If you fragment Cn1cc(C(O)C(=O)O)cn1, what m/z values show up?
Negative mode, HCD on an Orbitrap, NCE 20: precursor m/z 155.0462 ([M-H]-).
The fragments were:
155.046,100; 109.040,53; 82.029,24; 81.045,3; 72.993,5
